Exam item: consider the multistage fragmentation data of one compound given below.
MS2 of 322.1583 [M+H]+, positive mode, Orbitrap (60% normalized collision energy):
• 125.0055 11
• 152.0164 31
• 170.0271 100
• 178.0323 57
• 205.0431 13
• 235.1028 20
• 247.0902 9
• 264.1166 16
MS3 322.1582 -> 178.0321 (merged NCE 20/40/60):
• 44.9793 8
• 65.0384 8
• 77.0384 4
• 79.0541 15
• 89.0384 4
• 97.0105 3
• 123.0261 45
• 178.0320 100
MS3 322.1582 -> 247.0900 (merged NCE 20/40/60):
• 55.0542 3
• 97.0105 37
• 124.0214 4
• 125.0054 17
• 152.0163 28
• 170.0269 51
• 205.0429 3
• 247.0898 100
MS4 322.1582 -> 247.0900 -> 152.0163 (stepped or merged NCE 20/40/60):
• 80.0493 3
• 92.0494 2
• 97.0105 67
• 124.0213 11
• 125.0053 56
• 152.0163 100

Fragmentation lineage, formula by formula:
C16H24N3O2S+ -(C3H9NO)-> C13H15N2OS+
FORMULA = C16H23N3O2S
SMILES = CCCCCc1nc2sc3c(c2c(=O)n1N)CC(C)(C)OC3
NAME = 3-amino-6,6-dimethyl-2-pentyl-3,5,6,8-tetrahydro-4H-pyrano[4',3':4,5]thieno[2,3-d]pyrimidin-4-one
